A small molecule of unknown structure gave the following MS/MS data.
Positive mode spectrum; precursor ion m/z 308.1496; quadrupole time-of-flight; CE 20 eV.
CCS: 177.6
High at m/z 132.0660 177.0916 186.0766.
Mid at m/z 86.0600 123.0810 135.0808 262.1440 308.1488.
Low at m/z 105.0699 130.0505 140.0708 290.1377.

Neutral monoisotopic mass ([M+H]+): 308.1496 - 1.0073 = 307.1423 Da
At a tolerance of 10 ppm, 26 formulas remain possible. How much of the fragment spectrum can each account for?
C9H21N7O3S -1.1 ppm, 99%
C16H21NO5 +1.1 ppm, 100%
C10H22N5O4P +4.5 ppm, 100%
C9H18FN7O4 +6.2 ppm, 100%
Equal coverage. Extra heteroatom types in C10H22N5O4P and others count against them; C16H21NO5 stands (+1.1 ppm, RDBE 7).
Assigned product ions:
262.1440 C15H20NO3+, loss of formic acid (or H2O + CO) (CH2O2)
186.0766 C8H12NO4+, loss of C8H10O
177.0916 C11H13O2+, loss of C5H9NO3
135.0808 C9H11O+, loss of C7H11NO4
132.0660 C5H10NO3+, loss of C11H12O2
123.0810 C8H11O+, loss of C8H11NO4
86.0600 C4H8NO+, loss of C12H14O4
Substructures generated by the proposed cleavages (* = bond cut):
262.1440 *C1COCCN1C(=O)CCOc1cc(C)cc(C)c1
186.0766 *CCC(=O)N1CCOCC1C(=O)O
177.0916 *C(=O)CCOc1cc(C)cc(C)c1
135.0808 *COc1cc(C)cc(C)c1
Record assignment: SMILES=Cc1cc(C)cc(OCCC(=O)N2CCOCC2C(=O)O)c1; formula=C16H21NO5
